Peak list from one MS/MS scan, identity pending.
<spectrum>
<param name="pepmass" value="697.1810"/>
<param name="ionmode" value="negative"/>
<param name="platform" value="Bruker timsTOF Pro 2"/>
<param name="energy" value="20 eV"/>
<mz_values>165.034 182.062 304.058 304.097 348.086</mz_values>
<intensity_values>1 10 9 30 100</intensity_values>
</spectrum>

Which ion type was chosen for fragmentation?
[2M-H]-
Exact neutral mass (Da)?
349.0937
Composition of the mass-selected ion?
C30H29F8N2O8-
Write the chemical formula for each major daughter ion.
348.086 C15H14F4NO4-, 304.097 C14H14F4NO2-, 182.062 C9H9FNO2-
Formula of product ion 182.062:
C9H9FNO2-
Formula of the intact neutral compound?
C15H15F4NO4
Sum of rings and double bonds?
7
What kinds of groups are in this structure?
carboxylic acid; amide; benzene ring; pyrrolidine; trifluoromethyl; aryl fluoride
Compound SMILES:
CC(Oc1cccc(F)c1)C(=O)N1CCC(C(=O)O)(C(F)(F)F)C1
